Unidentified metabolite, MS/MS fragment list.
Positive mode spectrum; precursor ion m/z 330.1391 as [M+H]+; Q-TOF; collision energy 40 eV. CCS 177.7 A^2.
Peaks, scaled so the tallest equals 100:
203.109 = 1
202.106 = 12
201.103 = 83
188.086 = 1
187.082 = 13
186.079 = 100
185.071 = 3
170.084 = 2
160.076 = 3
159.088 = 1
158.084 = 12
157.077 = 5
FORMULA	C16H19N5OS
RDBE	10
SMILES	c1c(OC)cccc1C(Nc1nc(CC)ns1)c1nccn1C
NAME	3-ethyl-N-[(3-methoxyphenyl)(1-methyl-1H-imidazol-2-yl)methyl]-1,2,4-thiadiazol-5-amine
